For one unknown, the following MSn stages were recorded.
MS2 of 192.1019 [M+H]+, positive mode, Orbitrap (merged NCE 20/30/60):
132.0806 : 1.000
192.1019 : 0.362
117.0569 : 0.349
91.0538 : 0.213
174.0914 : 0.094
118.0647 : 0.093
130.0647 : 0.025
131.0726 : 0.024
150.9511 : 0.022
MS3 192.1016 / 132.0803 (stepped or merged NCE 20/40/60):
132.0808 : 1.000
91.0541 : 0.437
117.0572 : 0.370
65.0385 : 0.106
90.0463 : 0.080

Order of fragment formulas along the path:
C11H14NO2+, minus C2H4O2 gives C9H10N+
Formula	C11H13NO2
Smiles	CN1CC(CC(=O)O)c2ccccc21
